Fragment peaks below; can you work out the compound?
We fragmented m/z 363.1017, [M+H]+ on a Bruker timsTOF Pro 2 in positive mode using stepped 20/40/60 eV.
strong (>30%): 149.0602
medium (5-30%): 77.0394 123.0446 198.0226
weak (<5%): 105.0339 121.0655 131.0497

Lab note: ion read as [M+H]+, so M = 363.1017 - 1.0073 = 362.0944 Da.
Mass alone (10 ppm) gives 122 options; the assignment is C17H18N2O5S, error +2.2 ppm, RDBE 10.
Product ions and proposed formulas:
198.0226 C8H8NO3S+, loss of C9H11NO2
149.0602 C9H9O2+, loss of C8H10N2O3S
123.0446 C7H7O2+, loss of C10H12N2O3S
121.0655 C8H9O+, loss of C9H10N2O4S
105.0339 C7H5O+, loss of C10H14N2O4S; benzoyl
77.0394 C6H5+, loss of C11H14N2O5S; phenyl
Hit: N-[(2,3-dihydro-1,4-benzodioxin-6-yl)methyl]-2-methyl-5-sulfamoylbenzamide, C17H18N2O5S, Cc1ccc(S(N)(=O)=O)cc1C(=O)NCc1ccc2c(c1)OCCO2
